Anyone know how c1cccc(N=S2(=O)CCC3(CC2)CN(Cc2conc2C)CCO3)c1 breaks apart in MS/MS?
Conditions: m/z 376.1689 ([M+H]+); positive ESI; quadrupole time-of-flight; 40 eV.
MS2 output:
m/z (Th)	norm. int.	label
92.050	999	C6H6N+
96.045	325	C5H6NO+
267.116	265	C13H19N2O2S+
172.079	234	C8H14NOS+
174.095	96
186.095	93
68.050	86	C4H6N+
108.045	84	C6H6NO+
113.042	80
126.092	65	C7H12NO+
138.092	50	C8H12NO+
169.097	49	C8H13N2O2+
65.040	47	C5H5+
187.086	39	C11H11N2O+
170.062	36	C8H12NOS+
171.071	36	C8H13NOS+
Ion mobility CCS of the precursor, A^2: 193.4
